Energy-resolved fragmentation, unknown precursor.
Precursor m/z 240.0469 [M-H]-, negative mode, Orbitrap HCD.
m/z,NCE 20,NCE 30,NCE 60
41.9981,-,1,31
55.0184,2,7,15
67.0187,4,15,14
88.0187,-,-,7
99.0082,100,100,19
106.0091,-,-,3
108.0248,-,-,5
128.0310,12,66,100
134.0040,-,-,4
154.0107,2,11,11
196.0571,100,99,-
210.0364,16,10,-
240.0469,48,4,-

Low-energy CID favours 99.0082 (C4H3O3-), whereas high-energy CID favours 128.0310 (C6H4F2N-).
{"fragments": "210.0364 C10H6F2NO2-; 196.0571 C10H8F2NO-; 154.0107 C7H2F2NO-; 128.0310 C6H4F2N-; 99.0082 C4H3O3-; 67.0187 C4H3O-; 55.0184 C3H3O-; 41.9981 CNO-", "formula": "C11H9F2NO3", "smiles": "O=C(O)C1CC(=O)N(c2ccc(F)c(F)c2)C1"}
